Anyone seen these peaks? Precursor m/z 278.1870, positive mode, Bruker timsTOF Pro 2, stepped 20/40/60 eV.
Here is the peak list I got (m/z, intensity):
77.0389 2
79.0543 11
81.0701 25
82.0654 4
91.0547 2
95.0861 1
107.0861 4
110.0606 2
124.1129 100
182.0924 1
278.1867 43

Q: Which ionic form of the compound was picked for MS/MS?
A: [M+H]+
Q: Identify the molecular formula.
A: C15H23N3O2
Q: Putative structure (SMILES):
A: CCc1cc(CNC(=O)C2CC3CCCCC3N2)on1
Q: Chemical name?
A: N-[(3-ethyl-1,2-oxazol-5-yl)methyl]-octahydro-1H-indole-2-carboxamide
